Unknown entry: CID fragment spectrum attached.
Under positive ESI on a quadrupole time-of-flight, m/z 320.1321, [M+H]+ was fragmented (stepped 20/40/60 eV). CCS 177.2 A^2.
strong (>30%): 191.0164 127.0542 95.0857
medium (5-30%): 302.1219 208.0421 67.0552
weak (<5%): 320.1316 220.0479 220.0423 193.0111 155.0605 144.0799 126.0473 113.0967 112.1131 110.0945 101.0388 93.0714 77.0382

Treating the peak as [M+H]+ leaves a neutral of 320.1321 - 1.0073 = 319.1248 Da.
Taking C17H21NO3S from the 42 candidates at 10 ppm (+1.9 ppm error, RDBE 8).
So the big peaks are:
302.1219 C17H20NO2S+, loss of water (H2O)
220.0423 C11H10NO2S+, loss of C6H12O
208.0421 C10H10NO2S+, loss of C7H12O
191.0164 C10H7O2S+, loss of C7H15NO
127.0542 C10H7+, loss of C7H15NO3S
95.0857 C7H11+, loss of C10H11NO3S
67.0552 C5H7+, loss of C12H15NO3S
These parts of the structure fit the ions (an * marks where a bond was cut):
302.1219 *C1CCCC(CNS(=O)(=O)c2ccc3ccccc3c2)C1
220.0423 *CNS(=O)(=O)c1ccc2ccccc2c1
208.0421 *NS(=O)(=O)c1ccc2ccccc2c1
191.0164 *S(=O)(=O)c1ccc2ccccc2c1
Record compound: N-[(3-hydroxycyclohexyl)methyl]naphthalene-2-sulfonamide [C17H21NO3S] O=S(=O)(NCC1CCCC(O)C1)c1ccc2ccccc2c1
